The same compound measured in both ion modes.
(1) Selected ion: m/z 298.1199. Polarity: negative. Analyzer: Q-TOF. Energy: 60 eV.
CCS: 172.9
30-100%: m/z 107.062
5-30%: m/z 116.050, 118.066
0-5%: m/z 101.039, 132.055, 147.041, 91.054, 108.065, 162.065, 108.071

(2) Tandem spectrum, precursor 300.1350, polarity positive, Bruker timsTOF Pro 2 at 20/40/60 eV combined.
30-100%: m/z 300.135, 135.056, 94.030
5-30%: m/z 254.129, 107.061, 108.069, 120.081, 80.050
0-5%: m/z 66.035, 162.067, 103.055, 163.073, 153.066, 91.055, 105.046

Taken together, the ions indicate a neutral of 299.1272 from 298.1199 as [M-H]-, 299.1277 from 300.1350 as [M+H]+.
Deduce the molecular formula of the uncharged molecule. C16H17N3O3. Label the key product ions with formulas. from the [M-H]- precursor, 118.066 C8H8N-; 116.050 C8H6N-; 107.062 C6H7N2-. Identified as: (2R)-2-[(2,4-dimethylpyrimidin-5-yl)formamido]-3-phenylpropanoic acid. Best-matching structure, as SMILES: Cc1ncc(C(=O)NC(Cc2ccccc2)C(=O)O)c(C)n1.
